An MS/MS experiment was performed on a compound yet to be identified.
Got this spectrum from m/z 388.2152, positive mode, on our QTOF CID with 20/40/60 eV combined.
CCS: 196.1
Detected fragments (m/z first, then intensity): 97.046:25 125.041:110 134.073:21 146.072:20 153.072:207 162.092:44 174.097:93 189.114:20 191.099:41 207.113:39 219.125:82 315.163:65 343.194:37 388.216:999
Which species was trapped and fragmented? [M+H]+. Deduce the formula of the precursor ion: C20H27FN5O2+. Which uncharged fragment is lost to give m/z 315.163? C3H7NO. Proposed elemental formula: C20H26FN5O2. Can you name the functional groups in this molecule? amide, secondary amine, aniline nitrogen, benzene ring, pyrrolidine, pyrimidine, aryl fluoride. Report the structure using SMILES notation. c1(C(N)=O)nc(C)c(C)c(N2CCC(NCc3cc(F)cc(OCC)c3)C2)n1.
